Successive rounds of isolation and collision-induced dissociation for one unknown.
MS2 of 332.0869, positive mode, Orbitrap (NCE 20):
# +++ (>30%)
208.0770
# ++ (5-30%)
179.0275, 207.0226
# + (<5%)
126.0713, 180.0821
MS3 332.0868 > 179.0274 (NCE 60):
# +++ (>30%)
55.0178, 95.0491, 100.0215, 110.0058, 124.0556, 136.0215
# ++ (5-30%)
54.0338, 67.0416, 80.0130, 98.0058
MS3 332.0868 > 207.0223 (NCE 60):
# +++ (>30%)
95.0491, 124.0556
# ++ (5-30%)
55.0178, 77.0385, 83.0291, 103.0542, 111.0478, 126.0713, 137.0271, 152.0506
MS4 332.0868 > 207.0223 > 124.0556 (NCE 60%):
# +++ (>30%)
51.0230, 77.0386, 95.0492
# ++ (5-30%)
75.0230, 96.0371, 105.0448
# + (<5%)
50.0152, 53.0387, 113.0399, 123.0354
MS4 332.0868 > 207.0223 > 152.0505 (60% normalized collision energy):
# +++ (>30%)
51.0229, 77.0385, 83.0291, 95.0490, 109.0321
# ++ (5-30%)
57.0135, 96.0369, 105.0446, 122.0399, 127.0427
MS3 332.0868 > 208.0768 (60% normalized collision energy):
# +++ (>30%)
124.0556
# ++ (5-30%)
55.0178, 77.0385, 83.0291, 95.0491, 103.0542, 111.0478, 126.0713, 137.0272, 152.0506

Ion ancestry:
C16H15FN3O2S+ -(C8H8FNO)-> C8H7N2OS+
C16H15FN3O2S+ -(C7H8FN)-> C9H7N2O2S+
1. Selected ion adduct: [M+H]+
2. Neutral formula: C16H14FN3O2S
3. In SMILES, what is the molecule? CN(C(=O)CCc1nc(-c2cccs2)no1)c1ccccc1F
